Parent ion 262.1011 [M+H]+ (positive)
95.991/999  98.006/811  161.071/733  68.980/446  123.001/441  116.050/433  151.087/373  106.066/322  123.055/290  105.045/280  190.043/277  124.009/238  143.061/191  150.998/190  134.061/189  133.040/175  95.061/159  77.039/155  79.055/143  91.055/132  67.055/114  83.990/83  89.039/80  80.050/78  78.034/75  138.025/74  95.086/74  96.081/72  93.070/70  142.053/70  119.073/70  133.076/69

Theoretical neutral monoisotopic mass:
261.0936
Which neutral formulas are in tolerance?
C5H17ClFN7S (-0.2 ppm), C13H15N3OS (+0.9 ppm), C8H15F4N3S (+5.9 ppm); 23 CHNOPSFCl formulas within 10 ppm
Candidate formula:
C13H15N3OS
Assign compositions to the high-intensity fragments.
190.043 C9H8N3S+, 150.998 C6H3N2OS+, 124.009 C5H4N2S+, 123.001 C5H3N2S+, 106.066 C7H8N+, 91.055 C7H7+, 79.055 C6H7+, 77.039 C6H5+
Structure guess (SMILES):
O=C(c1csc2cncn12)N1CCCC12CCC2
MS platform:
Bruker timsTOF Pro 2
Collision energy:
60 eV
CCS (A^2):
161.2
